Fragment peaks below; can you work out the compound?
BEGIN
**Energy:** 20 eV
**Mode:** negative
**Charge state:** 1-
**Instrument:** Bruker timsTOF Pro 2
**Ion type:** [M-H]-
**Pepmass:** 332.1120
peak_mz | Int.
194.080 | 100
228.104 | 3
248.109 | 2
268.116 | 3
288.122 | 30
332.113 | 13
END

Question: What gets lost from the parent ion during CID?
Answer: CO2 (carbon dioxide) to 288.122
Question: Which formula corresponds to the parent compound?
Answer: C15H18F3NO4
Question: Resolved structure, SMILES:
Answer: Cc1cc(CNC(=O)C2CCCC(C(F)(F)F)C2)oc1C(=O)O
Question: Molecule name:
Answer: 3-methyl-5-({[3-(trifluoromethyl)cyclohexyl]formamido}methyl)furan-2-carboxylic acid
